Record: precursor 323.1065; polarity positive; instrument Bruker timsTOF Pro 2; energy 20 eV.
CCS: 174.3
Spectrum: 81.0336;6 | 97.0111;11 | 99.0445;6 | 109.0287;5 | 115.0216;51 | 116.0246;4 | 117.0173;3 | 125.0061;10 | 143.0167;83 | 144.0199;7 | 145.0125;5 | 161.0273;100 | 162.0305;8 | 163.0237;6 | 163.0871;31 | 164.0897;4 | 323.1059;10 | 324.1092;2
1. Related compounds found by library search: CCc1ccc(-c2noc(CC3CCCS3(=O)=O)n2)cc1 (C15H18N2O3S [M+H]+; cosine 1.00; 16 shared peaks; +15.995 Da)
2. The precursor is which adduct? [M+H]+
3. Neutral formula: C15H18N2O4S
4. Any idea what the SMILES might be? COc1cc(C)cc(-c2noc(CC3CCCS3(=O)=O)n2)c1
